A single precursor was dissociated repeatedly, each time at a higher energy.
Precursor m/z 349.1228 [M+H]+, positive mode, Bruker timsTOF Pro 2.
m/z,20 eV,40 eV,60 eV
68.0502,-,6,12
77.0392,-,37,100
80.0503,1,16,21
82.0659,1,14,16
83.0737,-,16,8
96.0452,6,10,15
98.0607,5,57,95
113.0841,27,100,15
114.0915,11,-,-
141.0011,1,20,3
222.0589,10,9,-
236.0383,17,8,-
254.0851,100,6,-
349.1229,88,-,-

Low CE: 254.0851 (C12H16NO3S+) most intense. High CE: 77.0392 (C6H5+) most intense.
- Assign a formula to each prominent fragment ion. 254.0851 C12H16NO3S+; 236.0383 C11H10NO3S+; 222.0589 C11H12NO2S+; 141.0011 C6H5O2S+; 114.0915 C6H12NO+; 113.0841 C6H11NO+; 98.0607 C5H8NO+; 96.0452 C5H6NO+
- Which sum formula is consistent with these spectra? C17H20N2O4S
- Tentative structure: COC1CC(COc2cccnc2)N(S(=O)(=O)c2ccccc2)C1
